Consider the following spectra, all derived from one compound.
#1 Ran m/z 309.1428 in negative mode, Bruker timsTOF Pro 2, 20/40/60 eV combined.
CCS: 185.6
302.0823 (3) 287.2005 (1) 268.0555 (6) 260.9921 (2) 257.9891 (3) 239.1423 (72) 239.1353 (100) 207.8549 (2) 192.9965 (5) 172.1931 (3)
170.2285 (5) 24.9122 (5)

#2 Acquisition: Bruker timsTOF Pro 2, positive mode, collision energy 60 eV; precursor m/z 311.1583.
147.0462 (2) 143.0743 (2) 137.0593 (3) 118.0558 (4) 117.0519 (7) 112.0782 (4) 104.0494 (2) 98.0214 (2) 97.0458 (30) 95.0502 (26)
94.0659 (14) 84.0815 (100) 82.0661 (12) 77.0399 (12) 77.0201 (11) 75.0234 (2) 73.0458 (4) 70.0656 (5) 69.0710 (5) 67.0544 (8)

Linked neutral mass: 310.1501 from 309.1428 as [M-H]-, 310.1510 from 311.1583 as [M+H]+
formula: C13H21F3N2O3
fragments: from the [M-H]- precursor, 239.1423 C12H19N2O3-
smiles: CC(C)C(NC(=O)C1CCCCC(=O)N1)C(O)C(F)(F)F
